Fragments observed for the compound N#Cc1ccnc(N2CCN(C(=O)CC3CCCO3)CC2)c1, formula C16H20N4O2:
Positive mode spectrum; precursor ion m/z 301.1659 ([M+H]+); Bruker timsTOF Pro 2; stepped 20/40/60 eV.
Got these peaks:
intense: 71.0493 [C4H7O+], 146.0720 [C8H8N3+], 189.1144 [C10H13N4+], 301.1666 [C16H21N4O2+]. moderate: 103.0293 [C6H3N2+], 119.0607 [C7H7N2+], 172.0876 [C10H10N3+]. faint: 173.0845 [C9H9N4+].
CCS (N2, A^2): 176.9
